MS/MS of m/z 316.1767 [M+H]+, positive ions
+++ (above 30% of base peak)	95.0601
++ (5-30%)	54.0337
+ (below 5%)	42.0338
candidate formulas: C12H26FNO7 (+0.3 ppm), C16H21N5O2 (-0.3 ppm), C16H29NOS2 (+1.2 ppm), C11H21F4N5O (+3.8 ppm), C15H25NO6 (+3.9 ppm); 12 CHNOPSFCl formulas within 5 ppm
formula: C16H21N5O2
fragments: 95.0601 C5H7N2+, 54.0337 C3H4N+
groups: amide; pyridine; morpholine; pyrazole
smiles: CN(Cc1cnn(C)c1)C(=O)c1cc(N2CCOCC2)ccn1
instrument: Orbitrap ID-X
collision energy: 60% (normalized)
